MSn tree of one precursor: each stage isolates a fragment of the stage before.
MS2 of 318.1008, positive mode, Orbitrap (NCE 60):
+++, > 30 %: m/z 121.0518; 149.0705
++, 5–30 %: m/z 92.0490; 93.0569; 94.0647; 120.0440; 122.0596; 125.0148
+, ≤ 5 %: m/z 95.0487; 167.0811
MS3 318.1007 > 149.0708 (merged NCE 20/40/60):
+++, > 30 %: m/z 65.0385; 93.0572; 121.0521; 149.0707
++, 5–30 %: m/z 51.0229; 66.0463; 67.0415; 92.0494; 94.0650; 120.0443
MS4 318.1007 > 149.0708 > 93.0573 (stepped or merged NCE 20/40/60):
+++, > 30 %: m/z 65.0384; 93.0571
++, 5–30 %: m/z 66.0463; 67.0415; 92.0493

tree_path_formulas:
C16H17ClN3O2+ -(C8H8ClNO)-> C8H9N2O+
{"adduct": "[M+H]+", "formula": "C16H16ClN3O2", "smiles": "O=C(Cn1nc(C2CC2)ccc1=O)NCc1ccc(Cl)cc1"}
